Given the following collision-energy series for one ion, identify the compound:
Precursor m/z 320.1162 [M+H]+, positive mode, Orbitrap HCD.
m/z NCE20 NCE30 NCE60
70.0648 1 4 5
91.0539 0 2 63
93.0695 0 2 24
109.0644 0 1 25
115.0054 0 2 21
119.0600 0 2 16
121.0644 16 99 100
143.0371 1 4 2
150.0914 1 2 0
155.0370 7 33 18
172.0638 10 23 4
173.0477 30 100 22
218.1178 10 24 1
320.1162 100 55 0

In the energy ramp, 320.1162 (C16H19ClN3O2+) starts as the base peak and 121.0644 (C8H9O+) ends as it.
FRAGMENTS	218.1178 C13H16NO2+; 172.0638 C7H11ClN3+; 155.0370 C7H8ClN2+; 121.0644 C8H9O+; 119.0600 C7H7N2+; 115.0054 C4H4ClN2+; 109.0644 C7H9O+; 93.0695 C7H9+
FORMULA	C16H18ClN3O2
SMILES	COc1ccccc1CC(=O)N1CC(Cn2cc(Cl)cn2)C1
NAME	1-{3-[(4-chloro-1H-pyrazol-1-yl)methyl]azetidin-1-yl}-2-(2-methoxyphenyl)ethan-1-one
